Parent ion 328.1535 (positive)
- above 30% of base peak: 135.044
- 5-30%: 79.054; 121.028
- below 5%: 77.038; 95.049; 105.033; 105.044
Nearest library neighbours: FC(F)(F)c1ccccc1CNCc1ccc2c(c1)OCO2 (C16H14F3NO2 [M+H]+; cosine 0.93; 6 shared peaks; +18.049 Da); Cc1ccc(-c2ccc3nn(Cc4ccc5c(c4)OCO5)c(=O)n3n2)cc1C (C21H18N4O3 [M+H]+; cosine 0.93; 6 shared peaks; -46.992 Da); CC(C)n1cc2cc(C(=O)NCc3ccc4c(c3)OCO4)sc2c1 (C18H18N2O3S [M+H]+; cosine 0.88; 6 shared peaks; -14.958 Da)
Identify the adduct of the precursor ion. [M+H]+
So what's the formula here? C19H21NO4
What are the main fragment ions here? 135.044 C8H7O2+, 121.028 C7H5O2+, 105.033 C7H5O+, 95.049 C6H7O+, 79.054 C6H7+
Resolved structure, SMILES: CCCCOc1ccc(C(=O)NCc2ccc3c(c2)OCO3)cc1
Instrument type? Orbitrap ID-X
Which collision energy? NCE 60
